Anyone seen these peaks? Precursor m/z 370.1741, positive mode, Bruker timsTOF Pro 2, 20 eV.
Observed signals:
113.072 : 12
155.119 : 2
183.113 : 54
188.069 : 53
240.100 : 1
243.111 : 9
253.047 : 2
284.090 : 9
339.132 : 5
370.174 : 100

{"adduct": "[M+H]+", "neutral_mass": "369.1664", "precursor_ion": "C18H23F3N3O2+", "formula": "C18H22F3N3O2", "rdbe": "8", "smiles": "CN1C(=O)CCC(C(=O)N2CCNCC2)C1c1ccc(C(F)(F)F)cc1"}
